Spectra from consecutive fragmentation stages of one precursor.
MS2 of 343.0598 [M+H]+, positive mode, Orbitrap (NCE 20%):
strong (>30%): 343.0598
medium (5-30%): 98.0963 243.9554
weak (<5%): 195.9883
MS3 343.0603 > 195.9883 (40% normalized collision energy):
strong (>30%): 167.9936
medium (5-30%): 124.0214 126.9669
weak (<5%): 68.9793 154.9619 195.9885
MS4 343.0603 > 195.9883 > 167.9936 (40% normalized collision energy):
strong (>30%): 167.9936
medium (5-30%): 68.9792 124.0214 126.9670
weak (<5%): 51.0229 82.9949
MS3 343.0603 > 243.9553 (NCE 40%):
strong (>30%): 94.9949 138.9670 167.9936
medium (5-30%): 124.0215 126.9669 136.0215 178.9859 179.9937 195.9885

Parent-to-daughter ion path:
C14H19N2O2S3+ -(C6H13NOS)-> C8H6NOS2+ -(CO)-> C7H6NS2+
C14H19N2O2S3+ -(C6H13N)-> C8H6NO2S3+
formula	C14H18N2O2S3
smiles	Cc1nc(-c2ccc(S(=O)(=O)N3CCC(C)CC3)s2)cs1
